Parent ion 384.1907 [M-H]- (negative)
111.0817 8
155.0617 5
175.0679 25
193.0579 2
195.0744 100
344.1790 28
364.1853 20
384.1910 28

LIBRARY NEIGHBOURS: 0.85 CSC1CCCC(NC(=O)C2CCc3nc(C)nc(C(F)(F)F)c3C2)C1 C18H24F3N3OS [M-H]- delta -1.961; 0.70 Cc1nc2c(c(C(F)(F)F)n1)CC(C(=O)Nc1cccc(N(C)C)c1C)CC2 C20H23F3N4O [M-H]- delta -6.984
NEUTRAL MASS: 385.1977
CANDIDATE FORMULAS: C19H26F3N3O2 (+0.7 ppm), C17H37ClNO2PS (+2.2 ppm), C16H27F4N3O3 (-2.3 ppm); 61 CHNOPSFCl formulas within 10 ppm
FORMULA: C19H26F3N3O2
FRAGMENTS: 364.1853 C19H24F2N3O2-, 344.1790 C19H23FN3O2-, 195.0744 C10H9F2N2-, 175.0679 C10H8FN2-, 111.0817 C7H11O-
SMILES: C(=O)(NCC1(CO)CCCCC1)C1CCc2nc(C)nc(C(F)(F)F)c2C1
INSTRUMENT: Bruker timsTOF Pro 2
COLLISION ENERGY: 20/40/60 eV combined
CCS: 189.6
